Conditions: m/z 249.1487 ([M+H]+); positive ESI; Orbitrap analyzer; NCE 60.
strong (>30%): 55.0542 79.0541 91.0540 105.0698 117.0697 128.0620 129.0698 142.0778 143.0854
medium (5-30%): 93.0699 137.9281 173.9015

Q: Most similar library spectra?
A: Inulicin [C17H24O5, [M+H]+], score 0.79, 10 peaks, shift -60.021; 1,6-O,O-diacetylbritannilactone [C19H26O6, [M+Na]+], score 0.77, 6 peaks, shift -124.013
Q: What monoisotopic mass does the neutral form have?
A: 248.1412
Q: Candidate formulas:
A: C15H20O3 (+0.7 ppm), C13H22F2S (+1.6 ppm), C8H20N6OS (-2.0 ppm), C10H21ClN4O (+4.2 ppm); 6 CHNOPSFCl formulas within 5 ppm
Q: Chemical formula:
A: C15H20O3
Q: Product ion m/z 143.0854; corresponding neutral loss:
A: C4H10O3
Q: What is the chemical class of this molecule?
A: Prenol lipids / Terpene lactones
Q: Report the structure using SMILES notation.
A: C=C1C(=O)OC23C1CCC(C)C2CCC1(C)OC13
Q: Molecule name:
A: Arteannuin B
Q: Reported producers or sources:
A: Artemisia annua, Artemisia carvifolia and others
